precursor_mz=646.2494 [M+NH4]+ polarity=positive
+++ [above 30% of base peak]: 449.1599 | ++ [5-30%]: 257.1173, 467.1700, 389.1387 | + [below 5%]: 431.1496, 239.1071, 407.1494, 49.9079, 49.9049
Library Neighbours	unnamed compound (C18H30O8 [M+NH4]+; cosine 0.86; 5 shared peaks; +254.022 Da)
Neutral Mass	628.2156
Candidate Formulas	C32H36O13 (0.0 ppm), C26H42Cl2N2O11 (-1.6 ppm), C23H37N10O5PS2 (+4.5 ppm); 442 CHNOPSFCl formulas within 5 ppm
Formula	C32H36O13
Class	Phenylpropanoids and polyketides / Macrolides and analogues
Np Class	Terpenoids > Monoterpenoids > Secoiridoid monoterpenoids
Groups	lactone, phenol, alcohol, glycoside, benzene ring
Smiles	CC=C1C(OC2OC(CO)C(O)C(O)C2O)OC=C2C(=O)OCCc3ccc(O)c(c3)Oc3ccc(cc3)CCOC(=O)CC21
Reported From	Fraxinus uhdei
Instrument	Orbitrap ID-X
Collision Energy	NCE 15%
